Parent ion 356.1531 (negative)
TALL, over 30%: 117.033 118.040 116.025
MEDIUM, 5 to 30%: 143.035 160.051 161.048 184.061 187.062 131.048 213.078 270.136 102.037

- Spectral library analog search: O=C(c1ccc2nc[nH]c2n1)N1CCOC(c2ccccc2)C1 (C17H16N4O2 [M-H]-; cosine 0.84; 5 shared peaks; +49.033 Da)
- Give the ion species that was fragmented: [M-H]-
- Neutral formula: C18H20FN5O2
- Formula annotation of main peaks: 143.035 C7H3N4-, 118.040 C6H4N3-, 116.025 C6H2N3-
- Rings/DBs: 11
- Structure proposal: O=C(c1cncc2nc[nH]c12)N1C2CCCC1CN(C(=O)C1(F)CC1)C2
- Instrument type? Bruker timsTOF Pro 2
- Energy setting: 60 eV
- CCS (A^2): 195.3
